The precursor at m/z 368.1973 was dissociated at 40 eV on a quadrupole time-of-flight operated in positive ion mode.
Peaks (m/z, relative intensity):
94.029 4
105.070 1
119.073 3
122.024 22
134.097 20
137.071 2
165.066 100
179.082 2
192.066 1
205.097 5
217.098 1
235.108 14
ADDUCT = [M+H]+
NEUTRAL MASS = 367.1896
PRECURSOR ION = C21H26N3O3+
FRAGMENTS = 165.066 C8H9N2O2+; 134.097 C9H12N+; 122.024 C6H4NO2+
FORMULA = C21H25N3O3
RDBE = 11
GROUPS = amide; tertiary amine; benzene ring; pyridine; piperazine
NAME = 4-methyl-1-[2-(oxolan-3-yloxy)pyridine-4-carbonyl]-2-phenylpiperazine
SMILES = C1CN(C(=O)c2ccnc(OC3CCOC3)c2)C(c2ccccc2)CN1C
